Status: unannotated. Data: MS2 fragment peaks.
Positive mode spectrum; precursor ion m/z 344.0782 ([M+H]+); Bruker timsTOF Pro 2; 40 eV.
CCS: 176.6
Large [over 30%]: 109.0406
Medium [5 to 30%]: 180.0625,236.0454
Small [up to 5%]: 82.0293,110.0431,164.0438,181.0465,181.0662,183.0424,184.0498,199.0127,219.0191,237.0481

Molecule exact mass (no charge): 343.0699
Any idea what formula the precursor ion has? C15H14ClF3N3O+
Fragment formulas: 236.0454 C10H10ClF3N+
Elemental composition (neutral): C15H13ClF3N3O
Candidate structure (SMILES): Cc1[nH]ncc1C(=O)NC1(c2cc(C(F)(F)F)ccc2Cl)CC1
